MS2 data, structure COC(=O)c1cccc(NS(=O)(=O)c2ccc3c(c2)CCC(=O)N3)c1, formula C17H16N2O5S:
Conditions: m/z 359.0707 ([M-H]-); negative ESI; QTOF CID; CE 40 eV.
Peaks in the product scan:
strong (>30%): 150.0562 [C8H8NO2-] 236.0949 359.0705 [C17H15N2O5S-]
medium (5-30%): 135.0325 [C7H5NO2-] 149.0483 [C8H7NO2-] 162.0556 235.0868 271.0539 [C14H11N2O2S-] 293.0931 295.1084 299.0496 [C15H11N2O3S-]
weak (<5%): 91.0423 146.0607 [C9H8NO-] 210.0220 [C9H8NO3S-] 263.0823
Ion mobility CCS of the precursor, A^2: 185.8
